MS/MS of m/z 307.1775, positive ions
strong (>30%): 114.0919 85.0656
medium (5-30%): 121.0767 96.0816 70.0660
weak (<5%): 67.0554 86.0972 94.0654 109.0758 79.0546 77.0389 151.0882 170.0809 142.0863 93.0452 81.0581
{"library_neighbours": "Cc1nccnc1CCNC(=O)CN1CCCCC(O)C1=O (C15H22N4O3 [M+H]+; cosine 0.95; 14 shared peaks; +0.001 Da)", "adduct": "[M+H]+", "neutral_mass": "306.1692", "formula": "C15H22N4O3", "fragments": "121.0767 C7H9N2+, 114.0919 C6H12NO+, 85.0656 C5H9O+", "smiles": "Cc1cnc(CCNC(=O)CN2CCCCC(O)C2=O)cn1", "instrument": "Bruker timsTOF Pro 2", "collision_energy": "60 eV", "ccs": "165.4"}
